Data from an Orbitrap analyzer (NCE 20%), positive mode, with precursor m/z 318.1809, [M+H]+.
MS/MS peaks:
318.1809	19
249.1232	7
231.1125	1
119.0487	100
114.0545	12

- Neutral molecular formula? C17H23N3O3
- Any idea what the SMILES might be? Cc1ccc(C(=O)N2CCN(C(=O)N3CCOCC3)CC2)cc1
